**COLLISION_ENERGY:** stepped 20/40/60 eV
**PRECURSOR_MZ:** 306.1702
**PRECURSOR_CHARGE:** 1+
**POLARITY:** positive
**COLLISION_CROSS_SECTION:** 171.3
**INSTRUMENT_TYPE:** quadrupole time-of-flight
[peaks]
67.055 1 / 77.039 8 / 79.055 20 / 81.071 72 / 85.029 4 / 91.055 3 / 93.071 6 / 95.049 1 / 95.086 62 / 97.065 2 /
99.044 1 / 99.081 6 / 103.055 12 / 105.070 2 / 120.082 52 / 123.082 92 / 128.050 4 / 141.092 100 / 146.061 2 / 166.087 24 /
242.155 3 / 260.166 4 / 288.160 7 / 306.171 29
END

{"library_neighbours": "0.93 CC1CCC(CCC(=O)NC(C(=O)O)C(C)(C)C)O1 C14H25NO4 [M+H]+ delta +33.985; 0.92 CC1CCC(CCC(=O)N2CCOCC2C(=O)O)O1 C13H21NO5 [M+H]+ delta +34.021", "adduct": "[M+H]+", "formula": "C17H23NO4", "groups": "carboxylic acid; amide; benzene ring", "name": "(2R)-2-[3-(5-methyloxolan-2-yl)propanamido]-3-phenylpropanoic acid", "smiles": "CC1CCC(CCC(=O)NC(Cc2ccccc2)C(=O)O)O1"}
